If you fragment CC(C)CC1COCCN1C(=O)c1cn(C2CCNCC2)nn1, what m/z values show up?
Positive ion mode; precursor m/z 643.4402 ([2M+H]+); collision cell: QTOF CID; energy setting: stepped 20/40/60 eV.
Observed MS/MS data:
large (> 30 %): 322.2243 [C16H28N5O2+]
medium (5–30 %): 84.0814 [C5H10N+],144.1390 [C8H18NO+],82.0657 [C5H8N+],239.1506 [C11H19N4O2+],213.1603
small (≤ 5 %): 239.1765,211.1451
